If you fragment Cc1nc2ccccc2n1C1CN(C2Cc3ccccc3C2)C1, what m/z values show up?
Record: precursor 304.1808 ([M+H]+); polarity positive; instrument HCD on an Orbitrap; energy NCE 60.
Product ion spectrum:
56.049 9 C3H6N+
91.054 4 C7H7+
115.054 15 C9H7+
117.070 100 C9H9+
145.076 6 C9H9N2+
